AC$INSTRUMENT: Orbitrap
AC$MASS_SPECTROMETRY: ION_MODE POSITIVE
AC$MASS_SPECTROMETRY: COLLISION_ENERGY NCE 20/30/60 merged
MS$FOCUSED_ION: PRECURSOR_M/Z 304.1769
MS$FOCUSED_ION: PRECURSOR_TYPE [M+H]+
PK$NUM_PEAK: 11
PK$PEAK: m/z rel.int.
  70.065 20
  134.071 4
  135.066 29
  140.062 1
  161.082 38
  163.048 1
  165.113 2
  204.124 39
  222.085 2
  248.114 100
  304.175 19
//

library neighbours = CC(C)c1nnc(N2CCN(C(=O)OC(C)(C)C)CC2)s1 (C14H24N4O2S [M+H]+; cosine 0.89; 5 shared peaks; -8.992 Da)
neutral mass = 303.1695
formula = C15H21N5O2
precursor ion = C15H22N5O2+
fragments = 248.114 C11H14N5O2+; 204.124 C10H14N5+; 161.082 C8H9N4+; 135.066 C6H7N4+; 70.065 C4H8N+
smiles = CC(C)(C)OC(=O)N1CCN(c2ncnc3cc[nH]c23)CC1
